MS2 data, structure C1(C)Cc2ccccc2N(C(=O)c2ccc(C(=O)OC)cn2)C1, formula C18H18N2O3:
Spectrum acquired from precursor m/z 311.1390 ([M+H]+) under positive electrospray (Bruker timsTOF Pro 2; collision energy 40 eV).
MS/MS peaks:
MZ & I [%] \\
92.050 & 6 \\
93.021 & 2 \\
136.040 & 100 \\
146.097 & 6 \\
147.105 & 7 \\
154.051 & 5 \\
Collision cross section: 173.9
